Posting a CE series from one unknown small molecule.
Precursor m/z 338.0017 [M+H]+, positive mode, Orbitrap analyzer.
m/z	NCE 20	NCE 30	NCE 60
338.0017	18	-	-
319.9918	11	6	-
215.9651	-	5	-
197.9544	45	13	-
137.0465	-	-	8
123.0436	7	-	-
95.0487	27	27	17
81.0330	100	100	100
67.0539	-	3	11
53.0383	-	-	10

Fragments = 319.9918 C14H11BrNO3+; 197.9544 C7H5BrNO+; 95.0487 C6H7O+; 81.0330 C5H5O+; 67.0539 C5H7+; 53.0383 C4H5+
Formula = C14H12BrNO4
Smiles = C(Cc1ccco1)C(=O)Nc1cc(Br)cc(C(=O)O)c1
